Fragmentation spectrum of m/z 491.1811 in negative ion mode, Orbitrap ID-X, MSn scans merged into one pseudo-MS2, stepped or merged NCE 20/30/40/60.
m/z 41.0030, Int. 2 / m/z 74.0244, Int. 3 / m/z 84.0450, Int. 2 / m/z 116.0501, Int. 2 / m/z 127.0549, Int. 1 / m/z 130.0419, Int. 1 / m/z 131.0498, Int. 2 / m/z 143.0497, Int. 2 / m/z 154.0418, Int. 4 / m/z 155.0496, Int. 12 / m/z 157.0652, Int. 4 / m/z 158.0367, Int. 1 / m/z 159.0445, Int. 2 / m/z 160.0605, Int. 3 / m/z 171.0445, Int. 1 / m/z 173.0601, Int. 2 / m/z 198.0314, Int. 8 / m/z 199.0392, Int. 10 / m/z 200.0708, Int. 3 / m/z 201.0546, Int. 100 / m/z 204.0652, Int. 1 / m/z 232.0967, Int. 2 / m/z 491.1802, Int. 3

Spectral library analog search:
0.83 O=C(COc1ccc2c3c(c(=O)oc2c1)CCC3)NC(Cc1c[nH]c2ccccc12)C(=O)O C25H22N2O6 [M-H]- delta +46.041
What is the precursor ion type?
[M-H]-
Proposed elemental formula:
C27H28N2O7
What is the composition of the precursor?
C27H27N2O7-
Can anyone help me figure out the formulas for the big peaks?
201.0546 C12H9O3-; 199.0392 C12H7O3-; 198.0314 C12H6O3-; 157.0652 C11H9O-; 155.0496 C11H7O-
Mass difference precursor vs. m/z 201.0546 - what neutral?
C15H18N2O4
How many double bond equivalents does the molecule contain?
15
Which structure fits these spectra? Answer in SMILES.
c12cc(OCC(=O)NC(Cc3ccccc3)C(=O)NCCCC(=O)O)ccc1c1c(c(=O)o2)CCC1
